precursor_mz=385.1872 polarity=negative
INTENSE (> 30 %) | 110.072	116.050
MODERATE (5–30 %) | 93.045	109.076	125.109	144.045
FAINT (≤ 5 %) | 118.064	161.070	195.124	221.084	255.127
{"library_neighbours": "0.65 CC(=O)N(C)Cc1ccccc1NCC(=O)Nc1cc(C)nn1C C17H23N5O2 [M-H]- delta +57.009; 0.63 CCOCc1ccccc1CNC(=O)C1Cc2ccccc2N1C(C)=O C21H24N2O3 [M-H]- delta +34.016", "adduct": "[M+HCOO]-", "formula": "C19H24N4O2", "fragments": "144.045 C9H6NO-; 125.109 C7H13N2-; 116.050 C8H6N-; 110.072 C5H8N3-; 109.076 C6H9N2-; 93.045 C5H5N2-", "smiles": "CC(=O)N1c2ccccc2CC1C(=O)NC(C)c1cnn(C(C)C)c1", "instrument": "Bruker timsTOF Pro 2", "collision_energy": "60 eV", "ccs": "194.9"}
